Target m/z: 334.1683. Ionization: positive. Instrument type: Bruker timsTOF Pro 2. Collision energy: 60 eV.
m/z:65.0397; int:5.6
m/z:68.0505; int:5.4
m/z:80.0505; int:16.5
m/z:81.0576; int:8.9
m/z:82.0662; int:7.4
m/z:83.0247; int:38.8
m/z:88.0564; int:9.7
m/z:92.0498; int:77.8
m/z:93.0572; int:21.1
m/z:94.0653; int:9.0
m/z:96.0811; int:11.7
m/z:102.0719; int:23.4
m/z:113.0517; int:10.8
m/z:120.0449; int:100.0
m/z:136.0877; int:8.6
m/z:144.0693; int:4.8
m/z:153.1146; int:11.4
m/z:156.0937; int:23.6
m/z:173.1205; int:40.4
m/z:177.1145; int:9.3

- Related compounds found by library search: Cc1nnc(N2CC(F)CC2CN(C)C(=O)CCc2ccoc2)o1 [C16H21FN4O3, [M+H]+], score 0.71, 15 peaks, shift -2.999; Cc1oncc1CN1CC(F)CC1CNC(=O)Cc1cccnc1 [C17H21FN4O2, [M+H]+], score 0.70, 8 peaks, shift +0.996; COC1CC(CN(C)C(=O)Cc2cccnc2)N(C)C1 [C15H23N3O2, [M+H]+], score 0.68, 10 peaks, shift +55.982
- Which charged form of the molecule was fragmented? [M+H]+
- Formula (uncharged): C16H20FN5O2
- Anyone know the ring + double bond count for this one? 9
- Structure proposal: Cc1nnc(N2CC(F)CC2CN(C)C(=O)Cc2cccnc2)o1
